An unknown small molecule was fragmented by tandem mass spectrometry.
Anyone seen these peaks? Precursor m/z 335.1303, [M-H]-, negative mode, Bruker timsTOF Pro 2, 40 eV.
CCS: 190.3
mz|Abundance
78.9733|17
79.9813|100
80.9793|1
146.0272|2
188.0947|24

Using [M-H]-, the arithmetic 335.1303 + 1.0073 gives 336.1376 Da for M.
Taking C14H20N6O2S from the 64 candidates at 10 ppm (+2.2 ppm error, RDBE 8).
Proposed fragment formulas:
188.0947 C9H10N5-, loss of C5H9NO2S
79.9813 H2NO2S-, loss of C14H17N5
78.9733 HNO2S-, loss of C14H18N5
Which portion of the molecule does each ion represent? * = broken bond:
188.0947 *N(*)c1ccc(-n2nc(C)cc2C)nn1
79.9813 *S(N)(=O)=O
78.9733 *S(N)(=O)=O
Conclusion: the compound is Cc1cc(C)n(-c2ccc(N3CCC(S(N)(=O)=O)CC3)nn2)n1, formula C14H20N6O2S.
